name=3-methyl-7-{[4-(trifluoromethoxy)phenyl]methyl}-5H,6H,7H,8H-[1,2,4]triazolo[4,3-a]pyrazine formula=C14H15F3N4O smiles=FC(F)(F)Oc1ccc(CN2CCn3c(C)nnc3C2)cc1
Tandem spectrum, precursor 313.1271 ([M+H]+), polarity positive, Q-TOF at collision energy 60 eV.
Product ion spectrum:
dominant, >30%: 175.0370 [C8H6F3O+], 109.0452, 68.9949 [CF3+]
intermediate, 5-30%: 110.0715 [C5H8N3+], 83.0293, 137.0827 [C6H9N4+]
minor, <5%: 127.0358 [C7H5F2+], 84.0557 [C3H6N3+]
Ion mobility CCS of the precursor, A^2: 172.4
